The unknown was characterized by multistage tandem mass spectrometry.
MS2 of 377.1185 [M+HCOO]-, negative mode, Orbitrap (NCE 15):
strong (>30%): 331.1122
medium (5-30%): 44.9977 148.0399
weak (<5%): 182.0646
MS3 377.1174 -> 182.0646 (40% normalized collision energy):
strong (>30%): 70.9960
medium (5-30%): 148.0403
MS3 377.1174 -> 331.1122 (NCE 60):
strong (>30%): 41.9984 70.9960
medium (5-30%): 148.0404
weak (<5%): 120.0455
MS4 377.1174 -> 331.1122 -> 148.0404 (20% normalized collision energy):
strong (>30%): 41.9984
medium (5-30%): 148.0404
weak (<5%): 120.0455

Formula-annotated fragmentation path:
C18H21N2O5S- -(C9H9NO4)-> C9H12NOS-
C18H21N2O5S- -(CH2O2)-> C17H19N2O3S- -(C9H13NOS)-> C8H6NO2-
Best-fit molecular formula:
C17H20N2O3S
Identify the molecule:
N-[(3-hydroxyphenyl)methyl]-4-methyl-2-(oxan-3-yl)-1,3-thiazole-5-carboxamide
What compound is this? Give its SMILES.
Cc1nc(C2CCCOC2)sc1C(=O)NCc1cccc(O)c1
